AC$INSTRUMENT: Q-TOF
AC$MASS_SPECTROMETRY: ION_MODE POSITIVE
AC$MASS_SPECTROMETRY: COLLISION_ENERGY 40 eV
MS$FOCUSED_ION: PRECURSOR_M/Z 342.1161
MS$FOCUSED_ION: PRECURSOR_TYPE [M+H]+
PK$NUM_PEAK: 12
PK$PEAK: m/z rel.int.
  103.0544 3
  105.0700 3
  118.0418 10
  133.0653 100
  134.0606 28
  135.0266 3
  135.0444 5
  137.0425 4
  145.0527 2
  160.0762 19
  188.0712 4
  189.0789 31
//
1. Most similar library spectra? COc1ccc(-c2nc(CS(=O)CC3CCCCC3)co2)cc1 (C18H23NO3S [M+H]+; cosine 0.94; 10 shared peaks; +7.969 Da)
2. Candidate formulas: C19H19NO3S (+0.8 ppm), C14H14F3N5O2 (-3.3 ppm), C8H20Cl2F3N7 (-6.2 ppm), C17H16FN5S (-6.5 ppm), C11H15F4N5O3 (-6.7 ppm); 68 CHNOPSFCl formulas within 10 ppm
3. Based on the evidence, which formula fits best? C19H19NO3S
4. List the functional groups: methoxy; benzene ring
5. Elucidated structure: COc1ccc(-c2nc(CS(=O)CCc3ccccc3)co2)cc1
